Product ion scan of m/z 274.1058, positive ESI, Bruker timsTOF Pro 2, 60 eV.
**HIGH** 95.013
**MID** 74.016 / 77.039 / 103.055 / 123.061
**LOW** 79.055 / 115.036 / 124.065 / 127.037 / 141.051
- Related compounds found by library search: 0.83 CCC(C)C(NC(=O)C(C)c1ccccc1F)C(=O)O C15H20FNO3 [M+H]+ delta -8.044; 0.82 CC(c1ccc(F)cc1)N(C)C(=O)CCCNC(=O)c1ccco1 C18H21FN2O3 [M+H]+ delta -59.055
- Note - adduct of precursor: [M+H-H2O]+
- Elemental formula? C13H16F3NO3
- Canonical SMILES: O=C(NCC1(O)CCCC(C(F)(F)F)C1)c1ccco1
